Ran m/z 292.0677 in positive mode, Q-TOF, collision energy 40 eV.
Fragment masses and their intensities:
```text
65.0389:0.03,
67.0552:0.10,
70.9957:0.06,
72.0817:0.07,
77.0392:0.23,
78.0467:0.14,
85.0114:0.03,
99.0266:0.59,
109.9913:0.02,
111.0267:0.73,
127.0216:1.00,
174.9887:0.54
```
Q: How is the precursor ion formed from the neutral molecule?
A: [M+H]+
Q: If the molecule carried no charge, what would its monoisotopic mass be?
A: 291.0599
Q: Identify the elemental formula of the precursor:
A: C11H18NO4S2+
Q: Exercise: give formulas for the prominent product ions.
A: 174.9887 C6H7O2S2+; 111.0267 C6H7S+; 99.0266 C5H7S+; 72.0817 C4H10N+
Q: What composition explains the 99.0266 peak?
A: C5H7S+
Q: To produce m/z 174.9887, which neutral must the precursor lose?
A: C5H11NO2
Q: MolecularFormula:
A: C11H17NO4S2
Q: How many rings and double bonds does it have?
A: 4
Q: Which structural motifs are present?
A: carboxylic acid; sulfonamide; thiophene
Q: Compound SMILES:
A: Cc1cc(C)c(S(=O)(=O)N(CC(=O)O)C(C)C)s1
